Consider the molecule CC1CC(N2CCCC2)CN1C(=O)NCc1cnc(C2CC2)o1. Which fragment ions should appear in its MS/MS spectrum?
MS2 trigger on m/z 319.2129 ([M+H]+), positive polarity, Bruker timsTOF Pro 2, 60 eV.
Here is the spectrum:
strong (>30%): 94.066 [C6H8N+] 122.061 [C7H8NO+] 139.087 [C7H11N2O+]
medium (5-30%): 84.082 [C5H10N+] 85.041 [C3H5N2O+] 96.081 [C6H10N+] 97.040 [C4H5N2O+] 137.072 [C7H9N2O+]
weak (<5%): 97.089 [C6H11N+] 111.092 [C6H11N2+] 113.108 [C6H13N2+]
